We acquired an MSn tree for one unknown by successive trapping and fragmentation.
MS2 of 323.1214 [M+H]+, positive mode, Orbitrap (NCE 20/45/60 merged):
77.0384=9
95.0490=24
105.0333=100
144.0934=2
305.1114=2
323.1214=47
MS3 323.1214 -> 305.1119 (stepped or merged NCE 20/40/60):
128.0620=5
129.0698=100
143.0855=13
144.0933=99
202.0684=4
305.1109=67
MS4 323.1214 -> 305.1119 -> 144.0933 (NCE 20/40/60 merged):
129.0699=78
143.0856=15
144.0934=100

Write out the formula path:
C19H19N2OS+ -(H2O)-> C19H17N2S+
{"formula": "C19H18N2OS", "name": "INH6", "smiles": "Cc1cc(C)c(-c2csc(NC(=O)c3ccccc3)n2)c(C)c1"}
